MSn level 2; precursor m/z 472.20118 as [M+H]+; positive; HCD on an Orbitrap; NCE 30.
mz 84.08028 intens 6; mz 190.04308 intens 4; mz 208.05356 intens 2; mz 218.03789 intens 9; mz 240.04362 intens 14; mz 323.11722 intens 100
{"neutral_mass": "471.1940", "formula": "C23H29N5O4S", "groups": "amide; methoxy; sulfonamide; benzene ring; piperidine", "smiles": "CCc1ccccc1NC(=O)C1CCCCN1S(=O)(=O)c1ccc2c(c1)nnn2CCOC"}
